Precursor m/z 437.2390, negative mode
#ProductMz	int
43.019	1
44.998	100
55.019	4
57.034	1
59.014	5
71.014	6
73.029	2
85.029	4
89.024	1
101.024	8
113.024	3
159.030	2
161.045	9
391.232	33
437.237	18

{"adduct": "[M+HCOO]-", "neutral_mass": "392.2410", "formula": "C19H36O8", "fragments": "391.232 C19H35O8-; 161.045 C6H9O5-; 44.998 CHO2-", "rdbe": "2", "class": "Terpene glycosides", "smiles": "CC(O)CCC1C(COC2OC(CO)C(O)C(O)C2O)CC(O)CC1(C)C", "instrument": "Orbitrap ID-X, MSn scans merged into one pseudo-MS2", "collision_energy": "stepped or merged NCE 20/30/40/60"}
